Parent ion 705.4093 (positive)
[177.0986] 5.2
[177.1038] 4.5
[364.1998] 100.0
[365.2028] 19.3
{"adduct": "[2M+Na]+", "formula": "C20H27N3O2", "smiles": "O=C(NC1CC1)C1CCCN1C(=O)NCCC1Cc2ccccc2C1", "instrument": "Bruker timsTOF Pro 2", "collision_energy": "60 eV", "ccs": "262.9"}
